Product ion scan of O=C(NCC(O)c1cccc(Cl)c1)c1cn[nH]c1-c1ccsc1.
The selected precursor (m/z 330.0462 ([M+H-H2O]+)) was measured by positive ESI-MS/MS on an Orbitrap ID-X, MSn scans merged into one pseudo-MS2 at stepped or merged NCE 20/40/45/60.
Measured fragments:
**DOMINANT** 177.0116 [C8H5N2OS+], 150.0007
**INTERMEDIATE** 122.0058, 44.9794, 110.0058, 94.9949
**MINOR** 121.0106, 78.0338, 134.0057 [C7H4NS+], 84.0027 [C4H4S+], 88.0754
